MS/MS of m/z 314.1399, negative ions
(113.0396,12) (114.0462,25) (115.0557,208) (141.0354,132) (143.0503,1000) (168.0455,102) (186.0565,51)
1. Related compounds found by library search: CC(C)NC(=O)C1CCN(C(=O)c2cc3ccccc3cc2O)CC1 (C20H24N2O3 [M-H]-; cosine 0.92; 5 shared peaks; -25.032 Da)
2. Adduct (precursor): [M-H]-
3. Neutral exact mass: 315.1471
4. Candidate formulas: C18H21NO4 (+0.4 ppm), C12H27Cl2N3O2 (-2.7 ppm), C9H20F3N7S (+6.0 ppm); 35 CHNOPSFCl formulas within 10 ppm
5. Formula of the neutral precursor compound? C18H21NO4
6. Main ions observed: 186.0565 C11H8NO2-, 168.0455 C11H6NO-, 143.0503 C10H7O-, 141.0354 C10H5O-, 115.0557 C9H7-
7. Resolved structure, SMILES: COCC1(O)CCN(C(=O)c2cc3ccccc3cc2O)CC1
8. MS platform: Bruker timsTOF Pro 2
9. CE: 60 eV
10. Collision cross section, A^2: 176.1
